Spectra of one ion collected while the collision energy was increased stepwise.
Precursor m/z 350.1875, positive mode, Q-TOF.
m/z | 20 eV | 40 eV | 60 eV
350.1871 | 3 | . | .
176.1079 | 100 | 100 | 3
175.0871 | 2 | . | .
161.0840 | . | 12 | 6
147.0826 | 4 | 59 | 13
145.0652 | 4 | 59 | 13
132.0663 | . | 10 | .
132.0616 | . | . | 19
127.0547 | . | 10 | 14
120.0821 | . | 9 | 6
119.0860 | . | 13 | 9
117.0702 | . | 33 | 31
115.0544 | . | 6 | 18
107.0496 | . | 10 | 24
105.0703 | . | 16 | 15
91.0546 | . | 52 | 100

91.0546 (C7H7+) becomes the base peak at high energy, while 176.1079 (C11H14NO+) holds that role at low energy.
ADDUCT	[M+H]+
FORMULA	C21H23N3O2
SMILES	Cc1ccccc1Cc1noc(CNC2CCc3ccccc3OC2)n1
NAME	N-({3-[(2-methylphenyl)methyl]-1,2,4-oxadiazol-5-yl}methyl)-2,3,4,5-tetrahydro-1-benzoxepin-3-amine
